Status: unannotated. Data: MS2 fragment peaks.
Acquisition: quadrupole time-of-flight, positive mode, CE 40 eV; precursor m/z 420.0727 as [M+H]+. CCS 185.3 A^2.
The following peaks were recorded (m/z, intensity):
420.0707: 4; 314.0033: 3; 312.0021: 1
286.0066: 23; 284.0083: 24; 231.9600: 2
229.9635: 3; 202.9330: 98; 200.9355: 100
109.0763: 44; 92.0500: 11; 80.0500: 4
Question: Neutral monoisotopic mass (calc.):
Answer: 419.0645
Question: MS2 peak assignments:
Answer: 284.0083 C12H12BrFNO+, 200.9355 C7H3BrFO+, 109.0763 C6H9N2+, 92.0500 C6H6N+, 80.0500 C5H6N+
Question: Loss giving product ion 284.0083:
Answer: C7H8N2O
Question: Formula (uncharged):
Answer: C19H19BrFN3O2
Question: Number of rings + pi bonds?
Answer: 11
Question: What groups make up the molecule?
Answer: amide, benzene ring, pyridine, piperidine, aryl fluoride, aryl bromide
Question: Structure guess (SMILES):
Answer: O=C(NCc1cccnc1)C1CCN(C(=O)c2ccc(Br)cc2F)CC1
